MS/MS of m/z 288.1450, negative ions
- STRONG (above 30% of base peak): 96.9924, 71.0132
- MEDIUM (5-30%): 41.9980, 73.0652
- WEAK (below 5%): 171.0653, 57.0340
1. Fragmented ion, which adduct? [M-H]-
2. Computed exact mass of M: 289.1525
3. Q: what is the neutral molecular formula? C13H23NO6
4. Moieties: carboxylic acid; ester; carbamate
5. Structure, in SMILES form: CC(C)(C)OC(=O)CC(NC(=O)OC(C)(C)C)C(=O)O
6. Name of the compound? BOC-D-ASP(OTBU)-OH
7. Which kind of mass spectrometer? Orbitrap ID-X
8. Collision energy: 60% (normalized)
